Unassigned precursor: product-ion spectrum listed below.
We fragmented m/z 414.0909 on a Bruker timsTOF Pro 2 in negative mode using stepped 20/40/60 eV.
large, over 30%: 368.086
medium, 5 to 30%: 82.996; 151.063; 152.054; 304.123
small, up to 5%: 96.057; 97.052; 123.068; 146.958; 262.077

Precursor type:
[M+HCOO]-
Computed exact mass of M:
369.0929
What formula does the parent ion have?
C15H20N5O5S2-
Annotated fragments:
368.086 C14H18N5O3S2-; 304.123 C14H18N5OS-; 152.054 C8H10NS-; 151.063 C6H7N4O-; 82.996 C4H3S-
Deduce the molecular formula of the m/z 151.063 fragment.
C6H7N4O-
Losses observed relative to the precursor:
CH2O2 (formic acid from the adduct) to 368.086
Formula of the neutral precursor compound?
C14H19N5O3S2
How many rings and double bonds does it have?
8
Substructure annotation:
sulfone, urea, thiophene
What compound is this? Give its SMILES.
CCn1ncnc1CNC(=O)NC1CC(C)S(=O)(=O)c2sccc21
